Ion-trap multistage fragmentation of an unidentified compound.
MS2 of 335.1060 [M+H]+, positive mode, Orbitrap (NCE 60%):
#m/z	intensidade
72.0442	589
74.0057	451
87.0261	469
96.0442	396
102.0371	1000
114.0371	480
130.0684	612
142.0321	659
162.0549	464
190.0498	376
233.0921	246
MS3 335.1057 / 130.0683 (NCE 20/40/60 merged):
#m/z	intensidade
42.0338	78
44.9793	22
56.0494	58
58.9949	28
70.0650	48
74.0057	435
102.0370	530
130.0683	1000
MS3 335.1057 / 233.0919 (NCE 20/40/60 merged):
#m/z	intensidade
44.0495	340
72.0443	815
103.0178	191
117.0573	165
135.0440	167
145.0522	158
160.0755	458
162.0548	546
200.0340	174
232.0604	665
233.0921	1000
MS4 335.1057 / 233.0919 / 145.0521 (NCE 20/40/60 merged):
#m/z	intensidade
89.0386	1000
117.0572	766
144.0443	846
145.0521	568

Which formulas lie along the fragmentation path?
C16H19N2O4S+, minus C10H7NO4 gives C6H12NS+
C16H19N2O4S+, minus C4H6OS gives C12H13N2O3+, minus C3H6NO2 gives C9H7NO+
1. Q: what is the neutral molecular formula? C16H18N2O4S
2. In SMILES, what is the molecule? COC(=O)c1ccc(N2C(=O)CC(N3CCSCC3)C2=O)cc1
